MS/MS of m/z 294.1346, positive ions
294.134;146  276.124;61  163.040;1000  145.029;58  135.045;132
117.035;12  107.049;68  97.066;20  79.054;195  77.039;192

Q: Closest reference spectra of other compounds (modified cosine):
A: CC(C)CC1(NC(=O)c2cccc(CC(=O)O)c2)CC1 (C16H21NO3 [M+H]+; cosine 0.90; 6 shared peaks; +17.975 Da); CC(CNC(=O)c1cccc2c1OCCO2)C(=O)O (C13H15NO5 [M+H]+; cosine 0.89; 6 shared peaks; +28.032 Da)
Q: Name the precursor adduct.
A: [M+H]+
Q: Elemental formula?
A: C15H19NO5
Q: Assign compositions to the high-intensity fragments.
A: 163.040 C9H7O3+, 135.045 C8H7O2+, 107.049 C7H7O+, 79.054 C6H7+, 77.039 C6H5+
Q: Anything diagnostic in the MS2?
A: 77.039 = phenyl
Q: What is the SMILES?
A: Cc1c(C(=O)O)cccc1C(=O)NCC1(CO)CCOC1
Q: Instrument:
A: Bruker timsTOF Pro 2
Q: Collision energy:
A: 20/40/60 eV combined
Q: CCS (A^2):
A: 168.3
